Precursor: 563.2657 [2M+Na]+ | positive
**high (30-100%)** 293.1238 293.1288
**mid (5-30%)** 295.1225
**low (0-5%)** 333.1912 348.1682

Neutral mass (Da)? 270.1368
Composition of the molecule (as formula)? C16H18N2O2
Which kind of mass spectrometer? Bruker timsTOF Pro 2
Collision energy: 20 eV
CCS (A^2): 236.7
